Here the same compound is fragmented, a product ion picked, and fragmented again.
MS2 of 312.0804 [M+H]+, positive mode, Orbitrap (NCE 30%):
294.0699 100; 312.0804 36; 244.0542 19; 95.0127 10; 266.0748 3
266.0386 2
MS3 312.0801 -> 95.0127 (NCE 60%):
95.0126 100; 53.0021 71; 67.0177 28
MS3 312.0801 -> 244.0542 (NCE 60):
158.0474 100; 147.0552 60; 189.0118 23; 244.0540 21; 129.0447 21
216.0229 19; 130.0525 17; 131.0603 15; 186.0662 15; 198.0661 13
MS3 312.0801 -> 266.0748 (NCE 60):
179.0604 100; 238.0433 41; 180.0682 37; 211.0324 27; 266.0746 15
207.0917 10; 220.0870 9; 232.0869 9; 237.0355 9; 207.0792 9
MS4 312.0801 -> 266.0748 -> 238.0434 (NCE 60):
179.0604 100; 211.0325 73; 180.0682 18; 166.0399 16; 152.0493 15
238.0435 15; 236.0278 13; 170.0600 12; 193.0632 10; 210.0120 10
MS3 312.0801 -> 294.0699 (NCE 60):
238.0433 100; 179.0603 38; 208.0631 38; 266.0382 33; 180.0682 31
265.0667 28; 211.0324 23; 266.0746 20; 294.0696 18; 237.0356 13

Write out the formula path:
C16H14N3O2S+ -(C11H11N3S)-> C5H3O2+
C16H14N3O2S+ -(C4H4O)-> C12H10N3OS+
C16H14N3O2S+ -(CH2O2)-> C15H12N3S+ -(C2H4)-> C13H8N3S+
C16H14N3O2S+ -(H2O)-> C16H12N3OS+
What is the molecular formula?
C16H13N3O2S
Any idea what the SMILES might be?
O=C(Nc1ccccc1-c1cn2c(n1)SCC2)c1ccco1
